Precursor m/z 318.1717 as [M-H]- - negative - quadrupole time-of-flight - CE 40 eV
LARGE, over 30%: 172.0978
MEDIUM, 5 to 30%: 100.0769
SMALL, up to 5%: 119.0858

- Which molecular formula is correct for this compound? C18H25NO4
- Report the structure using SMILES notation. Cc1ccc(C)c(CC(=O)N(CCC(=O)O)C2CCOCC2)c1
